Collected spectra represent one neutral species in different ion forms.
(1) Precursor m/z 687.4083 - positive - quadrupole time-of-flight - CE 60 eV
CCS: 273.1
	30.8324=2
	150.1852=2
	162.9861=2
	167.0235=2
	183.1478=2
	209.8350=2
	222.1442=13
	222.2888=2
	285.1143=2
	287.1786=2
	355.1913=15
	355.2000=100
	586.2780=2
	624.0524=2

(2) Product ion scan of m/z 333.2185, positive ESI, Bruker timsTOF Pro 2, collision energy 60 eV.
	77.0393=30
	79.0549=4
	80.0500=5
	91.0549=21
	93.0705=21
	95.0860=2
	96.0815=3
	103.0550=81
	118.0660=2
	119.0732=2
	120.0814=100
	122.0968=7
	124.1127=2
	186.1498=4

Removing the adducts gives 332.2095 from 687.4083 as [2M+Na]+; 332.2112 from 333.2185 as [M+H]+.
- Formula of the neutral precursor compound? C19H28N2O3
- Can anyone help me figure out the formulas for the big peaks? from the [2M+Na]+ precursor, 355.2000 C19H28N2NaO3+
- Structure, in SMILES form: c1ccccc1CC(N)C(=O)N1CCC2(CC1)C(O)CC2OCC
- What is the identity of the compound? 2-amino-1-{1-ethoxy-3-hydroxy-7-azaspiro[3.5]nonan-7-yl}-3-phenylpropan-1-one
